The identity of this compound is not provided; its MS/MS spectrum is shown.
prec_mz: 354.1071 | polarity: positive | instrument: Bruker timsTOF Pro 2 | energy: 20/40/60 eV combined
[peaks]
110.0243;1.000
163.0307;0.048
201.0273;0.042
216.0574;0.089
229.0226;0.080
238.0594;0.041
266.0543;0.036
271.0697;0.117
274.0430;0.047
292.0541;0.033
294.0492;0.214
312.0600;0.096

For [M+H]+ the neutral molecule weighs 354.1071 - 1.0073 = 353.0998.
Mass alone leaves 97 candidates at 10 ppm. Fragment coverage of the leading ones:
C12H16N7O4P -0.9 ppm, 98%
C17H18F2NO3P +1.7 ppm, 100%
C16H14F3N3O3 +3.1 ppm, 100%
C14H11N9O3 +3.8 ppm, 98%
C18H15N3O5 -3.8 ppm, 98%
Equal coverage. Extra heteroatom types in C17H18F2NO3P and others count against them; C16H14F3N3O3 stands (+3.1 ppm, RDBE 10).
Taking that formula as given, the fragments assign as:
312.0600 C13H9F3N3O3+, loss of propene (C3H6)
294.0492 C13H7F3N3O2+, loss of C3H8O
292.0541 C13H8F2N3O3+, loss of C3H7F
271.0697 C12H10F3N2O2+, loss of C4H5NO
266.0543 C12H7F3N3O+, loss of C4H8O2
238.0594 C11H7F3N3+, loss of C5H8O3
229.0226 C9H4F3N2O2+, loss of C7H11NO
201.0273 C8H4F3N2O+, loss of C8H11NO2
Final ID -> Cc1cc(-c2nc(-c3ccc(OC(C)C)cc3C(F)(F)F)no2)no1 | C16H14F3N3O3
